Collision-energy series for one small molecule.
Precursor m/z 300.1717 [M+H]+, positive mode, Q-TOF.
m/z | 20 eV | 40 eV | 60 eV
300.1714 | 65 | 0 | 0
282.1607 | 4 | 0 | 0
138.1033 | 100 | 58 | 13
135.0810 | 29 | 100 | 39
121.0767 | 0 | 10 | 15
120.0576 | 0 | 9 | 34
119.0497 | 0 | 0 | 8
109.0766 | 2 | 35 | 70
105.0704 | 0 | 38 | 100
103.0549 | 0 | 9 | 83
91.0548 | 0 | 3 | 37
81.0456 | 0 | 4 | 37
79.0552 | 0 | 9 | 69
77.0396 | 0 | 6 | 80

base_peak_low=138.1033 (C7H12N3+); base_peak_high=105.0704 (C8H9+)
Fragments	138.1033 C7H12N3+; 135.0810 C9H11O+; 121.0767 C7H9N2+; 120.0576 C6H6N3+; 109.0766 C6H9N2+; 105.0704 C8H9+; 103.0549 C8H7+; 91.0548 C7H7+
Formula	C17H21N3O2
Smiles	COc1cccc(C(C)C(=O)N2CCC(c3ccn[nH]3)C2)c1
Name	2-(3-methoxyphenyl)-1-[3-(1H-pyrazol-5-yl)pyrrolidin-1-yl]propan-1-one
